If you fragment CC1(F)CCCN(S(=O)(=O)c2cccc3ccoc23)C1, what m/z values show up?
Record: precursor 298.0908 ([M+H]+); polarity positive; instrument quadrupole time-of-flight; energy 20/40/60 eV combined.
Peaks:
82.066 (2, C5H8N+), 89.039 (80), 96.082 (12, C6H10N+), 102.072 (5, C5H9FN+), 116.088 (6, C6H11FN+), 117.034 (93), 117.096 (2, C6H12FN+), 137.006 (3, C4H6FO2S+), 165.001 (4), 180.996 (38, C8H5O3S+), 183.011 (4, C8H7O3S+), 210.023 (4, C9H8NO3S+), 278.086 (100, C14H16NO3S+), 298.092 (22, C14H17FNO3S+)
CCS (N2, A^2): 158.2
